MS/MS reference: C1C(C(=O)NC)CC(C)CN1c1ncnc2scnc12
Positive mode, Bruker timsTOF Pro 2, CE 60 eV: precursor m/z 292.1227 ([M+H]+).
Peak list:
108.9862 24
135.9969 41 C5H2N3S+
137.0052 33
138.0124 22 C5H4N3S+
153.0236 50 C5H5N4S+
154.0074 29
165.0237 100 C6H5N4S+
191.0391 27 C8H7N4S+
